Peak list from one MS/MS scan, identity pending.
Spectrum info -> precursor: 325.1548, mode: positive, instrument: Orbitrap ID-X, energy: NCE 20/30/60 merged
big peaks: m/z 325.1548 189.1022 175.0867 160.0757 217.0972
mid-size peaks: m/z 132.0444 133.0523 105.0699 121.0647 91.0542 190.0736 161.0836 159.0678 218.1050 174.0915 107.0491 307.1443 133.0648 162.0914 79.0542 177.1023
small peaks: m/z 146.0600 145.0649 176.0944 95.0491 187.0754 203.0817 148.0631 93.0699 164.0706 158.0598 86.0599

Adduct [M+H]+ -> M = 325.1548 - 1.0073 = 324.1475 Da
21 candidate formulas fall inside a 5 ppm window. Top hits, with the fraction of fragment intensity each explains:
C19H20N2O3 +0.4 ppm, 100%
C14H21ClN6O +3.0 ppm, 95%
C16H21FN2O4 -3.1 ppm, 98%
C13H21N6O2P +3.6 ppm, 98%
Record: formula C19H20N2O3; mass accuracy +0.4 ppm; RDBE 11; chosen by fragment support.
My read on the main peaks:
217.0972 C12H13N2O2+, loss of C7H8O
189.1022 C11H13N2O+, loss of C8H8O2
175.0867 C10H11N2O+, loss of C9H10O2
160.0757 C10H10NO+, loss of C9H11NO2
133.0523 C8H7NO+, loss of C11H14NO2
132.0444 C8H6NO+, loss of C11H15NO2
105.0699 C8H9+, loss of C11H12N2O3
The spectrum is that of N'-(8-methyl-2,3-dihydro-4H-chromen-4-ylidene)-2-(4-methylphenoxy)acetohydrazide, C19H20N2O3, SMILES Cc1ccc(OCC(=O)NN=C2CCOc3c(C)cccc32)cc1.
